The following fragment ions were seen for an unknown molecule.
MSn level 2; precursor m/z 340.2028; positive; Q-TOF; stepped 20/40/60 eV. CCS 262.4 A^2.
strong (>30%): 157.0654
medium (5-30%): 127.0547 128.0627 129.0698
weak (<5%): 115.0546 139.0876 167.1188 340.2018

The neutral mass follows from [M+H]+ as 340.2028 - 1.0073 = 339.1955 Da.
10 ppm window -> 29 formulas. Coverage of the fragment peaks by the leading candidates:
C13H25N9S +0.5 ppm, 99%
C20H25N3O2 +2.5 ppm, 100%
C13H22FN9O +7.0 ppm, 100%
Coverage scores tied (C20H25N3O2, C13H22FN9O); formula set to C20H25N3O2 (+2.5 ppm, RDBE 10).
Peak-by-peak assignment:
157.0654 C11H9O+, loss of C9H17N3O
129.0698 C10H9+, loss of C10H17N3O2
128.0627 C10H8+, loss of C10H18N3O2
127.0547 C10H7+, loss of C10H19N3O2
Record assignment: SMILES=C1CCCN1C1CCN(C(=O)NC(c2ccccc2)c2ccco2)C1; formula=C20H25N3O2
